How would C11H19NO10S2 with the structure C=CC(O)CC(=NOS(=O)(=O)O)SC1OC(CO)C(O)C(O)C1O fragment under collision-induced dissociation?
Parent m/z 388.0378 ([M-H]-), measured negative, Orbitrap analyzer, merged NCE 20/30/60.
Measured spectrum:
big peaks, over 30%:
74.9905 95.9518 96.9595 388.0371
mid-size peaks, 5 to 30%:
79.9569 135.9704 146.0273 178.0630 195.0324 259.0119
